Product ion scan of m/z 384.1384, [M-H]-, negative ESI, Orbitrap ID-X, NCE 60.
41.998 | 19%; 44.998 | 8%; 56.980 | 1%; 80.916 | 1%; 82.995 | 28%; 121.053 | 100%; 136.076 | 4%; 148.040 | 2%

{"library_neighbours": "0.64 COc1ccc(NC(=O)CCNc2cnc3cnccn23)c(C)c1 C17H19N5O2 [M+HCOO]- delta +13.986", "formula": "C20H23N3O3S", "fragments": "121.053 C7H7NO-; 82.995 C4H3S-; 41.998 CNO-", "diagnostic_ions": "41.998 = cyanate", "smiles": "C1(NC(=O)c2cccs2)CC2CC1N(C(=O)Nc1cc(C)ccc1OC)C2"}
